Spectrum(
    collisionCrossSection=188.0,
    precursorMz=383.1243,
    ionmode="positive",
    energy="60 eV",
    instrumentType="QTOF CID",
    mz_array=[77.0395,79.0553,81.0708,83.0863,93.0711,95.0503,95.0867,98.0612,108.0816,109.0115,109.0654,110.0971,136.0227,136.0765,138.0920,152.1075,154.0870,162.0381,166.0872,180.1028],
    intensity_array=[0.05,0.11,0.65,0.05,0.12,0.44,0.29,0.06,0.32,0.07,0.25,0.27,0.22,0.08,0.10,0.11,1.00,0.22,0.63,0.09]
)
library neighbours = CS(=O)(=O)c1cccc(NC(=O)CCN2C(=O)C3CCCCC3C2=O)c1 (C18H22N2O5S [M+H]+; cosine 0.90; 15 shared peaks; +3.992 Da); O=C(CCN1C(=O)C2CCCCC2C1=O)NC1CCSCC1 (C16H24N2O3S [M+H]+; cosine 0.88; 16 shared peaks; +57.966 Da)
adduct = [M+H]+
formula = C18H20F2N2O3S
smiles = O=C(CCN1C(=O)C2CCCCC2C1=O)Nc1ccccc1SC(F)F
